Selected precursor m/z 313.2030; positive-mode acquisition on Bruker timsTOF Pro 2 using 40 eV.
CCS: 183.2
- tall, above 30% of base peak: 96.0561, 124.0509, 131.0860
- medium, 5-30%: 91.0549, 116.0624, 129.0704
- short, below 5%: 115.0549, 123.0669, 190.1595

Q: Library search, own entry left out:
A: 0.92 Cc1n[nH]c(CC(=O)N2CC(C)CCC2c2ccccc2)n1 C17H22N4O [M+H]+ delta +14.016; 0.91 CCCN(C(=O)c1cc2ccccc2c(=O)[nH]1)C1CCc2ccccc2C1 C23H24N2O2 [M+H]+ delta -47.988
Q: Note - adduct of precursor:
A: [M+H]+
Q: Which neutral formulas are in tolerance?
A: C15H25FN4O2 (-1.4 ppm), C18H24N4O (+2.3 ppm), C8H22F2N10O (+3.6 ppm), C17H28O5 (+6.6 ppm), C15H30F2O2S (+7.3 ppm); 20 CHNOPSFCl formulas within 10 ppm
Q: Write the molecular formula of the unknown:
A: C18H24N4O
Q: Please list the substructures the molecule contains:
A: amide, benzene ring
Q: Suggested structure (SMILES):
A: O=C(CCc1nnc[nH]1)N(CCC)C1CCc2ccccc2C1
